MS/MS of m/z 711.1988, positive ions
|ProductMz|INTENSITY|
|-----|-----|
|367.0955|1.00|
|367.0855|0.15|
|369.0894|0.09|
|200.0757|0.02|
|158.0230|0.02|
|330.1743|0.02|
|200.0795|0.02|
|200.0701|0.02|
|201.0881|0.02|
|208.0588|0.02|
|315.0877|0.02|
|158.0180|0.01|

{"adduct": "[2M+Na]+", "neutral_mass": "344.1042", "formula": "C14H20N2O6S", "groups": "amide, sulfonamide, benzene ring", "smiles": "CONC(=O)CCCNS(=O)(=O)c1ccc2c(c1)OCCCO2", "instrument": "Bruker timsTOF Pro 2", "collision_energy": "60 eV", "ccs": "256.1"}
